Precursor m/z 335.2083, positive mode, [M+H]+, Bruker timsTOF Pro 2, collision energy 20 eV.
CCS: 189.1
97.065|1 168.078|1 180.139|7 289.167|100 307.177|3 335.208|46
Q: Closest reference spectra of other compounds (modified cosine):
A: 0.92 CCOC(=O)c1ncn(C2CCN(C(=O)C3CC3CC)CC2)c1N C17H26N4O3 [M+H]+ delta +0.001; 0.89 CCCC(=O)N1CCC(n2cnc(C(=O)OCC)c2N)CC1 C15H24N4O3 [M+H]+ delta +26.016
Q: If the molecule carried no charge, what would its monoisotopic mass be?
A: 334.2005
Q: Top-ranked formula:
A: C17H26N4O3
Q: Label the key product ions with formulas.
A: 307.177 C15H23N4O3+; 289.167 C15H21N4O2+; 180.139 C11H18NO+
Q: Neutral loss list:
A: C2H4 (ethylene) to 307.177; C2H6O (ethanol) to 289.167
Q: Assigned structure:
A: c1(N)c(C(=O)OCC)ncn1C1CCN(C(=O)C2(C)CCC2)CC1
Q: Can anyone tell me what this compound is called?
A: ethyl 5-amino-1-[1-(1-methylcyclobutanecarbonyl)piperidin-4-yl]-1H-imidazole-4-carboxylate
